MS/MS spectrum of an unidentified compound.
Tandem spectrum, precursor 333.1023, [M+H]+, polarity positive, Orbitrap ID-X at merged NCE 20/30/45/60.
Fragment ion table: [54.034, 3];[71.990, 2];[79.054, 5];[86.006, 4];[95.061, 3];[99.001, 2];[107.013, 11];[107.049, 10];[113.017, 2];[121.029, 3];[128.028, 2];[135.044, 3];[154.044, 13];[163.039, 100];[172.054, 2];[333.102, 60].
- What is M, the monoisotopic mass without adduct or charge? 332.0943
- Proposed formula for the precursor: C15H17N4O3S+
- Annotated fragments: 163.039 C9H7O3+; 154.044 C6H8N3S+; 121.029 C7H5O2+; 107.049 C7H7O+; 107.013 C6H3O2+; 79.054 C6H7+; 54.034 C3H4N+
- Which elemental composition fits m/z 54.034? C3H4N+
- Name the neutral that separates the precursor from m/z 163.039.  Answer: C6H10N4S
- Proposed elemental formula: C15H16N4O3S
- Rings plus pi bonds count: 10
- Functional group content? amide, benzene ring
- Which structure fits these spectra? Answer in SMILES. Cc1nnc(N2CC(NC(=O)c3cccc4c3OCCO4)C2)s1
